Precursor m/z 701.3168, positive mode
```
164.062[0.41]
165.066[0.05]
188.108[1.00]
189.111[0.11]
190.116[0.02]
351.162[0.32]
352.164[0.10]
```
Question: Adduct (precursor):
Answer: [2M+H]+
Question: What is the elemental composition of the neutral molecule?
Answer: C20H19FN4O
Question: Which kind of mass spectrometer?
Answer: Bruker timsTOF Pro 2
Question: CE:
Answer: 40 eV
Question: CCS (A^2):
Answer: 243.2
